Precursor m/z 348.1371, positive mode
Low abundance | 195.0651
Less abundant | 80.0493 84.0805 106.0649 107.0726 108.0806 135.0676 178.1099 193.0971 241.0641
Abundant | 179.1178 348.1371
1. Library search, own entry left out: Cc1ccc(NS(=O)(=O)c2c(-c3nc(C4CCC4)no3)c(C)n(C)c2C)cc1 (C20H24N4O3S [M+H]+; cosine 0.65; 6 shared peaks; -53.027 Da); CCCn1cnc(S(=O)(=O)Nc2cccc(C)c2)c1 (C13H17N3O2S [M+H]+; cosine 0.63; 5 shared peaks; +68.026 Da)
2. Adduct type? [M+H]+
3. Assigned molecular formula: C17H21N3O3S
4. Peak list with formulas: 241.0641 C10H13N2O3S+, 179.1178 C10H15N2O+, 178.1099 C10H14N2O+, 108.0806 C7H10N+, 107.0726 C7H9N+, 106.0649 C7H8N+, 84.0805 C5H10N+, 80.0493 C5H6N+
5. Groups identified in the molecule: lactam; aniline nitrogen; sulfonamide; benzene ring
6. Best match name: 2-ETHYL-N-(3-METHYLPHENYL)-1-OXO-1H,2H,3H,4H,5H-PYRROLO[1,2-A][1,4]DIAZEPINE-8-SULFONAMIDE
7. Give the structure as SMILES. CCN1CCCn2cc(S(=O)(=O)Nc3cccc(C)c3)cc2C1=O
8. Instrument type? Orbitrap ID-X, MSn scans merged into one pseudo-MS2
9. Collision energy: merged NCE 15/20/30/40/60
